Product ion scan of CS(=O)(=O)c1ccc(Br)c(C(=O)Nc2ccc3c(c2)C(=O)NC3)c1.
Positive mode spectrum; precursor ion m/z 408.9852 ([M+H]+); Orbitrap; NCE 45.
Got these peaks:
s > 30 %: 260.9214 [C8H6BrO3S+]
m 5–30 %: 107.0488 182.9438 [C7H4BrO+]
w ≤ 5 %: 132.0442 [C8H6NO+] 150.0545
